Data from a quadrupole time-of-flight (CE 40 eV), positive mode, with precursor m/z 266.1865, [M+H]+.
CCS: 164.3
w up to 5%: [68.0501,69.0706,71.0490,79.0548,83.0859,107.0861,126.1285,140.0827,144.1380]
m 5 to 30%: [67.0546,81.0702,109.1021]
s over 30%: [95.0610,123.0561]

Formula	C14H23N3O2
Fragments	123.0561 C6H7N2O+, 109.1021 C8H13+, 95.0610 C5H7N2+, 81.0702 C6H9+, 67.0546 C5H7+
Smiles	CC(C)C1OCCC1CNC(=O)Cc1cnn(C)c1
